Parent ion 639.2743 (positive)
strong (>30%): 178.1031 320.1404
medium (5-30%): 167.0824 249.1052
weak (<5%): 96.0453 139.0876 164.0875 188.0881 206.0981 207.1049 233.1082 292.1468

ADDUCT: [2M+H]+
FORMULA: C16H18FN3O3
GROUPS: lactam; imide; urea; benzene ring; aryl fluoride
SMILES: Cc1cc(F)ccc1N1CCCC(N2C(=O)CN(C)C2=O)C1=O
INSTRUMENT: Bruker timsTOF Pro 2
COLLISION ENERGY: 60 eV
CCS: 229.1
